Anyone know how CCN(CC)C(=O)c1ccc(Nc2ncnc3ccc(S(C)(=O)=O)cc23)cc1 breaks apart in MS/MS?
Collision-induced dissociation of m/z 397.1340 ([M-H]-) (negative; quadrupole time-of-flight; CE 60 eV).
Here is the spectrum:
317.143 32.2
289.110 28.0 "C17H13N4O-"
275.094 26.6
246.105 35.7
233.096 35.8
219.081 100.0
218.074 12.3 "C14H8N3-"
CCS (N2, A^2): 205.4
